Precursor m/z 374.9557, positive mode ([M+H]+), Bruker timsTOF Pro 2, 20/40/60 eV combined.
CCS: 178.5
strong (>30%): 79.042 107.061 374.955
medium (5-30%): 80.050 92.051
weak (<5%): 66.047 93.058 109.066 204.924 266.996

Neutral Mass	373.9491
Precursor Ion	C13H13BrClN2O2S+
Fragments	93.058 C6H7N+, 80.050 C5H6N+, 79.042 C5H5N+
Formula	C13H12BrClN2O2S
Rdbe	8
Groups	sulfonamide; benzene ring; pyridine; aryl chloride; aryl bromide
Smiles	Cc1cc(Br)c(S(=O)(=O)NCc2cccnc2)cc1Cl
